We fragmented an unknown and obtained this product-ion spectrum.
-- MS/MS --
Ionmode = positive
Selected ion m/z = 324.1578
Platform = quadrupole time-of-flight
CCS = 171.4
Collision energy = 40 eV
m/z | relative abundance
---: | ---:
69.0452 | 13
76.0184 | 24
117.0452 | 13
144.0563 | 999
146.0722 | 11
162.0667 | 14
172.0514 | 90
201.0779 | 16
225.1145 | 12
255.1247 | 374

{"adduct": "[M+H]+", "formula": "C16H17N7O", "smiles": "O=C(c1cc(-n2cccn2)ccn1)N1CCCC1Cn1ccnn1"}
